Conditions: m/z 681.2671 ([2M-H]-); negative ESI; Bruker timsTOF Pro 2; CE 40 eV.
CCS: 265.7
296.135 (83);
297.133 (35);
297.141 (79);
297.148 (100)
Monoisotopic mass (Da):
341.1376
What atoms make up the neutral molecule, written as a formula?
C18H19N3O4
Note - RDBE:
11
Can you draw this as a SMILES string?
n1cnc2c(c1)CC(C(=O)NC(C(=O)O)c1cccc(OC)c1)CC2
